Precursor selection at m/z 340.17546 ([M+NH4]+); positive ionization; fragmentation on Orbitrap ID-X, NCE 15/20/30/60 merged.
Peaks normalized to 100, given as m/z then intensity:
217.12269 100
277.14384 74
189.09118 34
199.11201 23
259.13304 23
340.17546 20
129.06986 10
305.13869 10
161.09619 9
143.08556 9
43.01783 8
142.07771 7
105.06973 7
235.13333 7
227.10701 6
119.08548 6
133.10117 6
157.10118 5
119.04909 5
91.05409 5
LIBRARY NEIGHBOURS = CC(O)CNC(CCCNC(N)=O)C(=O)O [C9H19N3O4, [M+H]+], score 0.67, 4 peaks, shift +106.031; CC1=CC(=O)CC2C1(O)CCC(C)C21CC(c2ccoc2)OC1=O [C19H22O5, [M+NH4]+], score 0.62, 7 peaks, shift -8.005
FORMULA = C17H22O6
FRAGMENTS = 305.13869 C17H21O5+, 277.14384 C16H21O4+, 259.13304 C16H19O3+, 217.12269 C14H17O2+, 199.11201 C14H15O+, 189.09118 C12H13O2+, 161.09619 C11H13O+, 129.06986 C10H9+
CLASS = Prenol lipids / Terpene lactones
NP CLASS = Terpenoids / Sesquiterpenoids
GROUPS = ester; lactone; alcohol
NAME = Solstitialin A 13-acetate
SMILES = C=C1CCC2C(OC(=O)C2(O)COC(C)=O)C2C(=C)C(O)CC12
